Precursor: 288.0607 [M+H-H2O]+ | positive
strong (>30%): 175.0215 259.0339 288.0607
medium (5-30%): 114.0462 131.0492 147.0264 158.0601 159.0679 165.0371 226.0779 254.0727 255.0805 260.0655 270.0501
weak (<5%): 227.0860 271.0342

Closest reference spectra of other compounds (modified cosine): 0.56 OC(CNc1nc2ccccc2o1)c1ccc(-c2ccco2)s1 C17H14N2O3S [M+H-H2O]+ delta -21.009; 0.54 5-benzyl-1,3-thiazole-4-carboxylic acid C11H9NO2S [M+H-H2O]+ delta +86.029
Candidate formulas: C9H15F4N3S2 (-1.2 ppm), C14H12FN3O2S (+1.8 ppm), C13H11N3O6 (-2.6 ppm), C12H17FNO3PS (-3.6 ppm), C19H9F2NO (-4.0 ppm); 26 CHNOPSFCl formulas within 5 ppm
Elemental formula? C14H12FN3O2S
Elemental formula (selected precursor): C14H11FN3OS+
Compound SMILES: OC(CNc1ncc(F)cn1)c1ccc(-c2ccco2)s1
Instrument: Orbitrap ID-X
Which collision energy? 30% (normalized)
